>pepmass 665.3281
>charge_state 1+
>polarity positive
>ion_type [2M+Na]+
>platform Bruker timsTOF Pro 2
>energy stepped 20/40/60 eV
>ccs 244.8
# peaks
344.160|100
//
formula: C16H23N3O4
